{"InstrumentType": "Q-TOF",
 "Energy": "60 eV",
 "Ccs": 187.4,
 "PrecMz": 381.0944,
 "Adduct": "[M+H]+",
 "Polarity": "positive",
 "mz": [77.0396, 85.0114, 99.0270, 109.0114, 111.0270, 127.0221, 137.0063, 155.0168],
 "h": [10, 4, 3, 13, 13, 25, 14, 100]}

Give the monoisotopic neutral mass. 380.0864
Precursor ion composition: C17H21N2O4S2+
Which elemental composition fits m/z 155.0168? C7H7O2S+
What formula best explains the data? C17H20N2O4S2
What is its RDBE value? 9
Please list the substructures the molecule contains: carboxylic acid; tertiary amine; sulfonamide; benzene ring; piperazine; thiophene
Annotated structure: Cc1sc(C(=O)O)cc1CN1CCN(S(=O)(=O)c2ccccc2)CC1
